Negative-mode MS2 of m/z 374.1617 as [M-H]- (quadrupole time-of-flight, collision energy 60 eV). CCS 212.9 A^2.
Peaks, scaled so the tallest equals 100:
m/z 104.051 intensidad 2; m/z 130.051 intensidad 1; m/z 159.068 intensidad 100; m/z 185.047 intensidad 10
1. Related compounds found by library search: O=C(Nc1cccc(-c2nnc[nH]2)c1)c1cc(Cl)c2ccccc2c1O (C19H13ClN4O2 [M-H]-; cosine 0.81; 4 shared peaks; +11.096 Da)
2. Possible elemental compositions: C13H25N7O4S (+0.3 ppm), C21H21N5O2 (-1.5 ppm), C14H26F4N3O2P (-2.4 ppm), C15H32Cl2FN3S (+3.1 ppm); 72 CHNOPSFCl formulas within 10 ppm
3. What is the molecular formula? C21H21N5O2
4. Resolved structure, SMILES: O=C(Nc1cc(-c2ccncc2)n[nH]1)C1CCN(C(=O)c2ccccc2)CC1
